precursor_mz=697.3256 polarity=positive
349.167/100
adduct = [2M+H]+
neutral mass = 348.1586
formula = C20H20N4O2
fragments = 349.167 C20H21N4O2+
instrument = Bruker timsTOF Pro 2
collision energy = 20 eV
ccs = 258.8
